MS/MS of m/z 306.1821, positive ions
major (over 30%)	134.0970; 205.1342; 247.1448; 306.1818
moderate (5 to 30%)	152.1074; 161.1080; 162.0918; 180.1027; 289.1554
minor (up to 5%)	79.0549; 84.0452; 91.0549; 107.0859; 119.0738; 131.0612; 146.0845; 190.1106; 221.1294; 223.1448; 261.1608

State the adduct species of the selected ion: [M+H]+
Candidate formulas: C16H23N3O3 (+2.9 ppm), C14H25F2N3S (+3.6 ppm), C11H21F2N7O (-9.0 ppm); 16 CHNOPSFCl formulas within 10 ppm
Anyone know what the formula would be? C16H23N3O3
Predicted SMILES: CC(C)(C)c1ccc(C(=O)N2CCOCC2CC(N)=O)nc1
MS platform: Bruker timsTOF Pro 2
Which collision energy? stepped 20/40/60 eV
Collision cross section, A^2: 174.9
